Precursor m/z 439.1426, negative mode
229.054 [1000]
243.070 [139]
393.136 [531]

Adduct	[M+HCOO]-
Formula	C21H19FN4O3
Precursor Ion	C22H20FN4O5-
Groups	alcohol; benzene ring; pyrazole; pyrimidine; aryl fluoride
Smiles	O=c1c2cnn(-c3ccc(F)cc3)c2ncn1CC(O)COCc1ccccc1
Instrument	Bruker timsTOF Pro 2
Collision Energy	20 eV
Ccs	205.4
